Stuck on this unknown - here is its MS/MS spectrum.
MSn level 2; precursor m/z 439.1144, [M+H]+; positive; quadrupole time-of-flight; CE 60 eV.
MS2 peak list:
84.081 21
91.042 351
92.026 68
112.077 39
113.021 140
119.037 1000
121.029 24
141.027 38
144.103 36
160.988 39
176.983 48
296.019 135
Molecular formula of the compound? C20H20F2N2O5S. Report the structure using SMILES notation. COC(=O)C1CCN(C(=O)c2ccc(NS(=O)(=O)c3ccc(F)c(F)c3)cc2)CC1.
